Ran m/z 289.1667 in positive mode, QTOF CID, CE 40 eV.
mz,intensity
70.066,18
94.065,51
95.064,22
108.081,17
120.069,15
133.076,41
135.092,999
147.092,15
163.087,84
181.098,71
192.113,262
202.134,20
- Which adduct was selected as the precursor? [M+H]+
- So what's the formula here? C15H20N4O2
- SMILES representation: Cn1ncc2c1CC(C(=O)N1CC(=O)N(C3CC3)C1)CC2
